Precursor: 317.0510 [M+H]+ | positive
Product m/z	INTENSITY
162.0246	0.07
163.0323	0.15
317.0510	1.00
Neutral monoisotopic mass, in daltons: 316.0437
Suggest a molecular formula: C16H13ClN2OS
Interpreted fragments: 163.0323 C8H7N2S+, 162.0246 C8H6N2S+
Loss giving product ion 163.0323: C8H7ClO
Structure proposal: Clc1ccc(OCCSc2ncnc3ccccc23)cc1
MS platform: Orbitrap ID-X
Which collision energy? NCE 20%
